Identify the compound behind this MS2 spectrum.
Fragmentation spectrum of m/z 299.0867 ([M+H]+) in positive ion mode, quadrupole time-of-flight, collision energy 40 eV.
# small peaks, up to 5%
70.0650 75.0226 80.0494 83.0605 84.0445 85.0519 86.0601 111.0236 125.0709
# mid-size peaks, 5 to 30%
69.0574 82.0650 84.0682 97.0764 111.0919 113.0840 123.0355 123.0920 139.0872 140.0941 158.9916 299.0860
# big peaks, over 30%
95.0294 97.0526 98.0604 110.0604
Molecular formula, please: C13H15FN2O3S
Anyone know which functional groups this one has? lactam; sulfonamide; benzene ring; piperazine; aryl fluoride
Predicted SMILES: S(=O)(=O)(c1ccccc1F)N1CCN2C(=O)CCC2C1
